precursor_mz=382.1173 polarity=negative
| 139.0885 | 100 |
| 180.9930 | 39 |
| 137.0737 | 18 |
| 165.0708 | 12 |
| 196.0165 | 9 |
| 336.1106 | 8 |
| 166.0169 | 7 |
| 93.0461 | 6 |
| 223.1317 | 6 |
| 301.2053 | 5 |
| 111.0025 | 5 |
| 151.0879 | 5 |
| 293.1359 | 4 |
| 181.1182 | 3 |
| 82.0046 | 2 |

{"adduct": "[M+HCOO]-", "neutral_mass": "337.1193", "candidate_formulas": "C16H20ClN3O3 (-0.7 ppm), C11H23ClF3N3OS (-3.4 ppm), C9H22F2N3O6P (-6.9 ppm); 57 CHNOPSFCl formulas within 10 ppm", "formula": "C16H20ClN3O3", "precursor_ion": "C17H21ClN3O5-", "fragments": "336.1106 C16H19ClN3O3-, 196.0165 C9H7ClNO2-, 151.0879 C8H11N2O-, 139.0885 C7H11N2O-, 93.0461 C5H5N2-", "smiles": "COc1ccc(Cl)cc1CNC(=O)N1CCCC2C(=O)NCC21", "instrument": "Bruker timsTOF Pro 2", "collision_energy": "40 eV", "ccs": "188.9"}
